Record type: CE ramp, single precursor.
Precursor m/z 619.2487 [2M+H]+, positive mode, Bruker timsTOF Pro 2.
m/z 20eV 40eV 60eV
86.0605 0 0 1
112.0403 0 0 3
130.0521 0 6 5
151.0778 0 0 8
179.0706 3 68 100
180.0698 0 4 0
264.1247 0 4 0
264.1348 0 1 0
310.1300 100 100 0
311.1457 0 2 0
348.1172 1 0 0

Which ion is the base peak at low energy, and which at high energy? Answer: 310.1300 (C15H20NO6+) and 179.0706 (C10H11O3+), respectively.
{"fragments": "310.1300 C15H20NO6+, 179.0706 C10H11O3+", "formula": "C15H19NO6", "smiles": "COc1cc(C)c(C(=O)N2CCOC(C(=O)O)C2)cc1OC", "name": "4-(4,5-dimethoxy-2-methylbenzoyl)morpholine-2-carboxylic acid"}
